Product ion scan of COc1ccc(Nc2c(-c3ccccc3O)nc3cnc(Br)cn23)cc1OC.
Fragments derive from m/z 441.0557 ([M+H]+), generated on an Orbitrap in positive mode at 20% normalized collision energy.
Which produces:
**Dominant (above 30% of base peak)** 441.0553 [C20H18BrN4O3+]
**Intermediate (5-30%)** 152.0701 [C8H10NO2+], 277.9924
